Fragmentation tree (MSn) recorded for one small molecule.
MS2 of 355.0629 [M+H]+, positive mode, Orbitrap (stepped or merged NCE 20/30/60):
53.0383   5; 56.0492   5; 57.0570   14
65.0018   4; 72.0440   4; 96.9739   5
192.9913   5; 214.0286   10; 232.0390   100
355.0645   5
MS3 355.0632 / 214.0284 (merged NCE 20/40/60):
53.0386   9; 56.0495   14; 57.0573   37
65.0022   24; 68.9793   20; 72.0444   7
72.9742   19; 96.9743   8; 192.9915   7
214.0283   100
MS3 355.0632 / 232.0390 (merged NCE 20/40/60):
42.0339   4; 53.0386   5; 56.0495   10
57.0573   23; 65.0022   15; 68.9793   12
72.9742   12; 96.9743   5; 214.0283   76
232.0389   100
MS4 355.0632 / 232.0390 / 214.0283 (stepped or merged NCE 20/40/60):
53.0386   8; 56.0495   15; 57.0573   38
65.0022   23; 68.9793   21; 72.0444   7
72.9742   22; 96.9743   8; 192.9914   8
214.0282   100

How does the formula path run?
C14H16ClN4O3S+, minus C7H8ClN gives C7H8N3O3S+
What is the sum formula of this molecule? C14H15ClN4O3S. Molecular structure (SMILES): Cc1ccc(Cl)cc1NC(=O)c1cc2n(n1)CCN(C)S2(=O)=O.
